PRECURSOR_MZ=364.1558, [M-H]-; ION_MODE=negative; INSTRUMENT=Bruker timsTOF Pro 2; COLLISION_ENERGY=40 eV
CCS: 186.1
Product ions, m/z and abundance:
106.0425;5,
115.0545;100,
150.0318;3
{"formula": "C22H23NO4", "fragments": "150.0318 C8H6O3-, 115.0545 C9H7-, 106.0425 C7H6O-", "smiles": "COc1cc(C(=O)O)ccc1CCNC(=O)C1CC12CCc1ccccc12"}
